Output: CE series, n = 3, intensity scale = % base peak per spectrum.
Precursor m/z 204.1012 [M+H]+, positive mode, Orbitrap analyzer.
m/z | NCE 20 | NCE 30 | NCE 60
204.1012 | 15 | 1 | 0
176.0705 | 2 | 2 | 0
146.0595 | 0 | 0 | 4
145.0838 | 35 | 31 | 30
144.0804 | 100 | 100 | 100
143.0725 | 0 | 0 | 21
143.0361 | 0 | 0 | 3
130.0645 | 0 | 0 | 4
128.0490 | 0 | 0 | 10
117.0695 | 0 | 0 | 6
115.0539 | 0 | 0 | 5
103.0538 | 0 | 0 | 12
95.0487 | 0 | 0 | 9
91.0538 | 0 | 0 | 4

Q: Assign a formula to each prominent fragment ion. 144.0804 C10H10N+, 143.0725 C10H9N+
Molecular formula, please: C12H13NO2
Structure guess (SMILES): Cn1cc(CCC(=O)O)c2ccccc21
